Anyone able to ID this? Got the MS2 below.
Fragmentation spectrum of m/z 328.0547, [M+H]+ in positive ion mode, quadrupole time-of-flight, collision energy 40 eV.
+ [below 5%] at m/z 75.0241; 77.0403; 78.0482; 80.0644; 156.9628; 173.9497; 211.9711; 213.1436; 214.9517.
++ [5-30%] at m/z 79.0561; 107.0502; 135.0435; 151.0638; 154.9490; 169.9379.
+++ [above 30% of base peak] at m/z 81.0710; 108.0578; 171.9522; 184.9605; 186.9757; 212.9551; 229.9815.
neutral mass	327.0470
precursor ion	C14H19BrNO3+
fragments	229.9815 C8H9BrNO2+, 212.9551 C8H6BrO2+, 186.9757 C7H8BrO+, 171.9522 C6H5BrO+, 108.0578 C7H8O+
diagnostic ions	135.0435 = methylenedioxybenzyl or methoxybenzoyl
formula	C14H18BrNO3
rdbe	6
groups	amide; alcohol; methoxy; benzene ring; aryl bromide
smiles	COc1ccc(Br)c(C(=O)NC2CCC(O)CC2)c1
